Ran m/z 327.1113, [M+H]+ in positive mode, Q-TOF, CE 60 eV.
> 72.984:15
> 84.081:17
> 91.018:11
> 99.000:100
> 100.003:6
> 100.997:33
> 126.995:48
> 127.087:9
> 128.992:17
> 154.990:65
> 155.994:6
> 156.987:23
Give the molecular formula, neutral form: C15H19ClN2O4. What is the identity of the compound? ethyl 4-(3-chloro-4-hydroxybenzamido)piperidine-1-carboxylate. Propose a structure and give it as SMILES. CCOC(=O)N1CCC(NC(=O)c2ccc(O)c(Cl)c2)CC1.
